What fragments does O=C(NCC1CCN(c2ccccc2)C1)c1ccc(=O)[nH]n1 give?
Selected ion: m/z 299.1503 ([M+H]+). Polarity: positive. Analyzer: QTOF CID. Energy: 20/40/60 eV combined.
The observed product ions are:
77.0386:111 95.0242:71 106.0655:331 123.0191:167 146.0966:110 158.0966:225 160.1125:151 299.1508:999
CCS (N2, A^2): 170.4
